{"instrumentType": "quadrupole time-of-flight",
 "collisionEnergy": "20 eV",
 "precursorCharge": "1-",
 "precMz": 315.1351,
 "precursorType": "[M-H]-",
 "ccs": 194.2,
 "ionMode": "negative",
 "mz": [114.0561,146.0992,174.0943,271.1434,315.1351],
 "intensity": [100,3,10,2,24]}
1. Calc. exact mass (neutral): 316.1423
2. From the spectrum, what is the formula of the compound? C17H20N2O4
3. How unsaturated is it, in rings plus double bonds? 9
4. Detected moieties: carboxylic acid, amide, lactam, benzene ring, pyrrolidine
5. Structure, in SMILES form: Cc1ccc(N2CCC(C(=O)N3CCC(C(=O)O)C3)C2=O)cc1
